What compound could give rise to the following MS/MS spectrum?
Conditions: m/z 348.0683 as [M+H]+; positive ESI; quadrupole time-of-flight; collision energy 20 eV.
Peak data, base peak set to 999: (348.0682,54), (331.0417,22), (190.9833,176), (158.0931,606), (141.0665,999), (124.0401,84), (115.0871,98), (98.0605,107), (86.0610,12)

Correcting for [M+H]+, the parent compound comes out at 348.0683 - 1.0073 = 347.0610 Da.
Formula: C14H16Cl2FN3O2, +1.9 ppm, RDBE 7 (one of 104 candidates at 10 ppm).
Consistent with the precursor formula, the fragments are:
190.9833 C8H6Cl2F+, loss of C6H11N3O2
158.0931 C6H12N3O2+, loss of C8H5Cl2F
141.0665 C6H9N2O2+, loss of C8H8Cl2FN
124.0401 C6H6NO2+, loss of C8H11Cl2FN2
115.0871 C5H11N2O+, loss of C9H6Cl2FNO
98.0605 C5H8NO+, loss of C9H9Cl2FN2O
Matched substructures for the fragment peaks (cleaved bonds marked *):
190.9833 *C(C)c1cc(F)c(Cl)cc1Cl
158.0931 *NC(=O)N1CCC(C(N)=O)C1
141.0665 *C(=O)N1CCC(C(N)=O)C1
124.0401 *C(=O)C1CCN(C(*)=O)C1
Structure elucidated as CC(NC(=O)N1CCC(C(N)=O)C1)c1cc(F)c(Cl)cc1Cl; its formula is C14H16Cl2FN3O2.
